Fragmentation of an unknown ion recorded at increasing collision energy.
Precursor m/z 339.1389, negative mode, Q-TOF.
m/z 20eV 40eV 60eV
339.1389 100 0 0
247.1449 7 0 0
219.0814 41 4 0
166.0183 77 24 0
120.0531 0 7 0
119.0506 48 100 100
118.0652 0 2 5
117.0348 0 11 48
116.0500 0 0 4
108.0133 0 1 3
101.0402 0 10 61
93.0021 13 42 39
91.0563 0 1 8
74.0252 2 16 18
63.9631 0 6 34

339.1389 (C16H23N2O4S-) dominates at low energy and 119.0506 (C8H7O-) at high energy.
1. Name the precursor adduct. [M-H]-
2. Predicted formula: C16H24N2O4S
3. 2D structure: CCS(=O)(=O)NCC(=O)N1CC(c2ccccc2)OCC1(C)C
